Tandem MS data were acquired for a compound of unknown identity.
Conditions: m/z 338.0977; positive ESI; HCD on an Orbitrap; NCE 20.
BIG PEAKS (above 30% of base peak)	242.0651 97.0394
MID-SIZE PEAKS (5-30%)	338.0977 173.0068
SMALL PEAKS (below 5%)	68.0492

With [M+H]+ as the ion type, we get M = 338.0977 - 1.0073 = 337.0904.
Tolerance 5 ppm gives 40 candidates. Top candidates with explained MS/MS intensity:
C9H16ClN7O5 +0.8 ppm, 100%
C14H15N3O7 -1.7 ppm, 100%
C15H16FN3O3S +2.3 ppm, 100%
No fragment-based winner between C15H16FN3O3S and C14H15N3O7; C15H16FN3O3S is assigned (+2.3 ppm, RDBE 9).
Subformula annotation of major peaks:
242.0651 C11H13FNO2S+, loss of C4H4N2O
173.0068 C7H6FO2S+, loss of C8H11N3O
97.0394 C4H5N2O+, loss of C11H12FNO2S
With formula C15H16FN3O3S, the structure that explains the spectrum is Cc1cc(F)ccc1S(=O)(=O)N1CCC(Oc2ccncn2)C1.
